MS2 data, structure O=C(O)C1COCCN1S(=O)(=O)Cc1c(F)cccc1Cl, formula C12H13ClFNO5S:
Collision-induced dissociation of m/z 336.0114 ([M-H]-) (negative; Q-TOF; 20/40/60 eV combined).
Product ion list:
mz[143.007]=1000 (C7H5ClF-)
mz[130.051]=537 (C5H8NO3-)
mz[292.021]=468 (C11H12ClFNO3S-)
mz[336.012]=330 (C12H12ClFNO5S-)
mz[185.955]=226 (C7H3ClO2S-)
mz[206.969]=190 (C7H5ClFO2S-)
mz[272.015]=86 (C11H11ClNO3S-)
mz[132.012]=64 (C4H6NO2S-)
mz[180.021]=45
mz[162.010]=42
mz[247.996]=37 (C9H8ClFNO2S-)
mz[188.956]=24
mz[222.963]=23
CCS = 169.3
